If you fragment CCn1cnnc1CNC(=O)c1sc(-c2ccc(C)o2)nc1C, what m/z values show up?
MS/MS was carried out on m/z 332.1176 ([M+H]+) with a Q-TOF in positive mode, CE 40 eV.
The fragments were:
s over 30%:
206.028 [C10H8NO2S+] / 178.033 [C9H8NOS+] / 137.006
m 5 to 30%:
208.025 / 110.072 [C5H8N3+]
w up to 5%:
70.995 / 180.028 / 125.006 / 180.046 / 153.077 [C6H9N4O+] / 235.053 [C11H11N2O2S+]
